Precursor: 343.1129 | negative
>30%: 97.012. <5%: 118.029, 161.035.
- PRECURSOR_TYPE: [M-H]-
- Neutral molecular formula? C18H20N2O3S
- Annotated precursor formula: C18H19N2O3S-
- Fragment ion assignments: 161.035 C8H5N2O2-; 97.012 C5H5S-
- Best-matching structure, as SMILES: Cc1cscc1C(=O)Nc1ccc(C(=O)N2CCC(O)CC2)cc1
- MS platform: Bruker timsTOF Pro 2
- CE: 60 eV
- CCS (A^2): 192.2
